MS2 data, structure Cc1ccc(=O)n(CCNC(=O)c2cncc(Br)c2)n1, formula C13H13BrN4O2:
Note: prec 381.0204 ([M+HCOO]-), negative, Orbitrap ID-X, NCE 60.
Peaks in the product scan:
> 30 %: m/z 109.040 [C5H5N2O-]; 44.998
5–30 %: m/z 78.918 [Br-]
